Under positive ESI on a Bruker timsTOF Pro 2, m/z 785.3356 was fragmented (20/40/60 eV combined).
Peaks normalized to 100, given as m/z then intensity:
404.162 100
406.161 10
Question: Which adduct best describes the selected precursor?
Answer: [2M+Na]+
Question: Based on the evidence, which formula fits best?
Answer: C18H27N3O4S
Question: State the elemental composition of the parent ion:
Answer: C36H54N6NaO8S2+
